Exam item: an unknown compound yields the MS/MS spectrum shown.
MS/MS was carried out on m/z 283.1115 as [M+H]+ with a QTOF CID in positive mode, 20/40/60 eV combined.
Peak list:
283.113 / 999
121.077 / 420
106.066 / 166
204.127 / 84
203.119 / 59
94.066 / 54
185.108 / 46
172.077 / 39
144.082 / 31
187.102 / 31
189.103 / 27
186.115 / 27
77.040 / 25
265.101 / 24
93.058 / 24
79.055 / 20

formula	C13H18N2O3S
groups	amide; pyridine
smiles	C1CC(C(=O)NCc2ncccc2C)(S(C)(=O)=O)C1
